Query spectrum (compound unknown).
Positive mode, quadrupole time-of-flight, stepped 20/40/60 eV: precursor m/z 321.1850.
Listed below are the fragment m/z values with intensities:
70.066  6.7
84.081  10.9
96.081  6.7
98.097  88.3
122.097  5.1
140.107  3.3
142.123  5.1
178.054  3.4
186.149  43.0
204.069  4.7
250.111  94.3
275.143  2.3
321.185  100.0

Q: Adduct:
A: [M+H]+
Q: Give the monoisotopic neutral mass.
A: 320.1770
Q: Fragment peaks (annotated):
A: 250.111 C10H20NO4S+; 186.149 C10H20NO2+; 98.097 C6H12N+; 84.081 C5H10N+; 70.066 C4H8N+
Q: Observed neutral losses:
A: C4H9N (pyrrolidine) to 250.111
Q: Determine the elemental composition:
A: C14H28N2O4S
Q: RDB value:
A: 2
Q: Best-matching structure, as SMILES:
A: CCOCC(O)CN1CCC(S(=O)(=O)N2CCCC2)CC1
